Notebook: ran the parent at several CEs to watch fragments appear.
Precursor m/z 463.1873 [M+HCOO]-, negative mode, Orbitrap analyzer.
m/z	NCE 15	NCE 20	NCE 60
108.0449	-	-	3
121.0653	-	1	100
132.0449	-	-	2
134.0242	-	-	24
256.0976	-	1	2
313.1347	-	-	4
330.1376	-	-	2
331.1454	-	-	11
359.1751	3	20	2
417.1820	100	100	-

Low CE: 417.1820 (C25H25N2O4-) most intense. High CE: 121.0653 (C8H9O-) most intense.
1. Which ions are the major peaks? 417.1820 C25H25N2O4-, 359.1751 C23H23N2O2-, 134.0242 C7H4NO2-, 121.0653 C8H9O-
2. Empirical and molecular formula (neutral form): C25H26N2O4
3. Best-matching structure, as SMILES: CCOc1ccccc1NC(=O)c1cccc(NC(=O)COc2c(C)cccc2C)c1
